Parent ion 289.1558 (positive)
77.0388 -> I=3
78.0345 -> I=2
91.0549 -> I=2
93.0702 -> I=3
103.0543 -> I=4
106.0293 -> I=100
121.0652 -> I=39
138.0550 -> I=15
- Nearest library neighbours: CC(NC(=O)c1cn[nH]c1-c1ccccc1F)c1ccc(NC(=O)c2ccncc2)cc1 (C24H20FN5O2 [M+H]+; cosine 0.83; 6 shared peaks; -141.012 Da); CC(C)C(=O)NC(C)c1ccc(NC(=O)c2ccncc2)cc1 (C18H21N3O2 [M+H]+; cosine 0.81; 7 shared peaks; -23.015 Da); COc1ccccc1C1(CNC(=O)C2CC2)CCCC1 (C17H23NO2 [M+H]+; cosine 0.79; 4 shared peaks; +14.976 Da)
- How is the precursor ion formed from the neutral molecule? [M+H]+
- Mass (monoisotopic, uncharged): 288.1474
- What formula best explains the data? C16H20N2O3
- Proposed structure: c1(C(C)N(C)Cc2c[nH]c(C(=O)OC)c2)cccc(O)c1
- MS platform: Bruker timsTOF Pro 2
- Which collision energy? 40 eV
- Collision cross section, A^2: 171.7
